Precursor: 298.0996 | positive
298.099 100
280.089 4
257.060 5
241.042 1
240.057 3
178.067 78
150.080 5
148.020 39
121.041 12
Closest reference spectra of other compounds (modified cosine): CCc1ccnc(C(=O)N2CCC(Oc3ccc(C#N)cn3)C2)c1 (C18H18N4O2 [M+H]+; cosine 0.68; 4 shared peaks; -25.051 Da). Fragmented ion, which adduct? [M+H]+. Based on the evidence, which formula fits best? C16H12FN3O2. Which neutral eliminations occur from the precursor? H2O (water) to 280.089. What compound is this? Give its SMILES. CC1CN(C(=O)c2cccc(F)c2C#N)c2cccnc2O1. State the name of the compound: 2-fluoro-6-{3-methyl-1H,2H,3H-pyrido[2,3-b][1,4]oxazine-1-carbonyl}benzonitrile. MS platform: Bruker timsTOF Pro 2. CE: 20 eV. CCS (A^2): 161.8.
